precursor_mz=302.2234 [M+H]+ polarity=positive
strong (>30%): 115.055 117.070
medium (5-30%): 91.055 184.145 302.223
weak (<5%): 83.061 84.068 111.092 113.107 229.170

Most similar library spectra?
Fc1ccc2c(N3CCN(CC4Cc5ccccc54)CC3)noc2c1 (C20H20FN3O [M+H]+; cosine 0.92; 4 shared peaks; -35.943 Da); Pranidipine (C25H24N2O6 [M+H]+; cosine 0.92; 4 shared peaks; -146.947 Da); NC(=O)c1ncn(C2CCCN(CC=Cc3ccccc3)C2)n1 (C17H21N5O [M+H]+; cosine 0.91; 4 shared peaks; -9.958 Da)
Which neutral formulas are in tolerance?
C15H28FN3O2 (-1.4 ppm), C18H27N3O (+2.4 ppm), C16H32NO2P (-3.1 ppm), C8H25F2N9O (+3.7 ppm); 8 CHNOPSFCl formulas within 10 ppm
Formula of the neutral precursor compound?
C18H27N3O
What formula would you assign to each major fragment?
229.170 C15H21N2+, 184.145 C9H18N3O+, 117.070 C9H9+, 115.055 C9H7+, 111.092 C6H11N2+, 91.055 C7H7+, 84.068 C4H8N2+
Structure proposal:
CCNC(=O)C(C)N1CCN(CC=Cc2ccccc2)CC1
Which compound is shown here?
N-ethyl-2-[4-(3-phenylprop-2-en-1-yl)piperazin-1-yl]propanamide
Which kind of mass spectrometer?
Bruker timsTOF Pro 2
Collision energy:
20/40/60 eV combined
CCS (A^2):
178.6
